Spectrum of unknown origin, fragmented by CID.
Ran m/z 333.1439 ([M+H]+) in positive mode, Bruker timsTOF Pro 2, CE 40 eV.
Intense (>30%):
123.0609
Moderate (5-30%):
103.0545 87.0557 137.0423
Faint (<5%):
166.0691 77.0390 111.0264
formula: C18H21FN2OS
smiles: CC(NC(=O)CN1CCc2sccc2C1C)c1ccc(F)cc1
name: N-[1-(4-fluorophenyl)ethyl]-2-{4-methyl-4H,5H,6H,7H-thieno[3,2-c]pyridin-5-yl}acetamide
